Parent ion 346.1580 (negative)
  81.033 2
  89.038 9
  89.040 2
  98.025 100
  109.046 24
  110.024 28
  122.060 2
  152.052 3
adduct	[M-H]-
formula	C18H22FN3O3
groups	amide, lactam, benzene ring, aryl fluoride
smiles	Cc1ccc(C(=O)NCCNC(=O)C2CC(=O)N(C3CC3)C2)cc1F
instrument	Bruker timsTOF Pro 2
collision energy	60 eV
ccs	185.5
